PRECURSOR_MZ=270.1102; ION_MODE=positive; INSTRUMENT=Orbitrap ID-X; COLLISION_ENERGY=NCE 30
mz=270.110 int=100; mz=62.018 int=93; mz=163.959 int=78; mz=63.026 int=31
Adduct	[M+Na]+
Candidate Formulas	C14H17NO3 (+0.5 ppm), C7H17N7OS (-2.2 ppm), C9H18ClN5O (+4.0 ppm), C11H18FNO4 (-4.1 ppm), C8H18N5O2P (+4.7 ppm); 6 CHNOPSFCl formulas within 5 ppm
Formula	C14H17NO3
